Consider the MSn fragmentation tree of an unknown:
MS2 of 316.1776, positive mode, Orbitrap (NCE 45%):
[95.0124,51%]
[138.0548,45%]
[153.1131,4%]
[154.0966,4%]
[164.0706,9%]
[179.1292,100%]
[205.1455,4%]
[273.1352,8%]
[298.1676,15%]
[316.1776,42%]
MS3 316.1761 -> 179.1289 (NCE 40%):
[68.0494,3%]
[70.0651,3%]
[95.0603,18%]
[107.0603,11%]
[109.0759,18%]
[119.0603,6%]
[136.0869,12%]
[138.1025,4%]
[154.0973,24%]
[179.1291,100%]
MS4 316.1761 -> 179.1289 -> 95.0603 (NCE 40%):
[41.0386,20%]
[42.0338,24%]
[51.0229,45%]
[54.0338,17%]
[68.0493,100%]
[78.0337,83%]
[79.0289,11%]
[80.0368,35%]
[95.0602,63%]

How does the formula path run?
C16H22N5O2+ -(C7H7NO2)-> C9H15N4+ -(C4H8N2)-> C5H7N2+
Q: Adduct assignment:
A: [M+H]+
Q: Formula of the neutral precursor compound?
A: C16H21N5O2
Q: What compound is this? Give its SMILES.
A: Cc1cc(N(C)C)nc(N2CCN(C(=O)c3ccco3)CC2)n1
